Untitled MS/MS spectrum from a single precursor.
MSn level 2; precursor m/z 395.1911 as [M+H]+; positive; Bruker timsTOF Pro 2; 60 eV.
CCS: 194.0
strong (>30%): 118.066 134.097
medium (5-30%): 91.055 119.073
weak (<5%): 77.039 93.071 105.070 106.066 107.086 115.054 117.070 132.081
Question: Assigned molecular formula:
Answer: C22H26N4OS
Question: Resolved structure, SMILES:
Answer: c1(C(=O)NCc2nc(CN(C)Cc3ccccc3N(C)C)cs2)ccccc1
Question: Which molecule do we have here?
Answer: N-({4-[({[2-(dimethylamino)phenyl]methyl}(methyl)amino)methyl]-1,3-thiazol-2-yl}methyl)benzamide
